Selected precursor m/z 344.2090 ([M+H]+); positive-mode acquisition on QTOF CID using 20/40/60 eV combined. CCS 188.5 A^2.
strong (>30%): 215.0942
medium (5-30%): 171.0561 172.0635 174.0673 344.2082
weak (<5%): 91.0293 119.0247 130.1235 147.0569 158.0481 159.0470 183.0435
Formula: C18H25N5O2
Fragments: 215.0942 C11H11N4O+, 174.0673 C9H8N3O+, 130.1235 C7H16NO+
Rdbe: 9
Name: N-[6-(3,5-dimethyl-1H-pyrazol-1-yl)pyridin-3-yl]-2-ethyl-2-(hydroxymethyl)pyrrolidine-1-carboxamide
Smiles: C(C)C1(CO)CCCN1C(=O)Nc1ccc(-n2nc(C)cc2C)nc1
